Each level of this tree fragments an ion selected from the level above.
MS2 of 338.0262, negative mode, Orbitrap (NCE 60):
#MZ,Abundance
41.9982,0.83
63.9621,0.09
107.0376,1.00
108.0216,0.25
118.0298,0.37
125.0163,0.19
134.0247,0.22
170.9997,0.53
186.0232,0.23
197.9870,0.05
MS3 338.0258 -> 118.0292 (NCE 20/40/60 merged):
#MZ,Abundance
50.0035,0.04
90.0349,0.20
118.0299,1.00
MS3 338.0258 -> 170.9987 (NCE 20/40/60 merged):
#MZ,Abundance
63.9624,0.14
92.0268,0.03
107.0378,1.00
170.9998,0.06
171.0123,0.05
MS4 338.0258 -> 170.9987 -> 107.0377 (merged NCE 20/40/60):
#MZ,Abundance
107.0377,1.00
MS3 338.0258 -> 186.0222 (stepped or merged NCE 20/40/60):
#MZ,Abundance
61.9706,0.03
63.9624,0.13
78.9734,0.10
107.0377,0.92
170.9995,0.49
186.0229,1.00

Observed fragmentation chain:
C15H13ClNO4S- -(C9H8ClO)-> C6H5NO3S-
C15H13ClNO4S- -(C8H5ClO)-> C7H8NO3S-
Question: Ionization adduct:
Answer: [M-H]-
Question: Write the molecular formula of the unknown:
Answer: C15H14ClNO4S
Question: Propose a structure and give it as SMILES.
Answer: c1(CC(=O)NS(=O)(=O)c2ccc(OC)cc2)ccc(Cl)cc1
